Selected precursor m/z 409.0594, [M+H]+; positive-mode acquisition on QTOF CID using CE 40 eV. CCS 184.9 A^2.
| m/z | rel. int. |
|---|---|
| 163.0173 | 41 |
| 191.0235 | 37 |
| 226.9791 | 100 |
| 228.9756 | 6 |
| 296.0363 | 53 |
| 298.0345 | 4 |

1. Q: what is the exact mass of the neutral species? 408.0515
2. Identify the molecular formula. C14H12F4N4O4S
3. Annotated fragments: 296.0363 C11H10F4NO2S+, 226.9791 C7H3F4O2S+, 191.0235 C4H7N4O3S+
4. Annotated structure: NC(=O)c1noc(C2CCCN2S(=O)(=O)c2ccc(F)c(C(F)(F)F)c2)n1
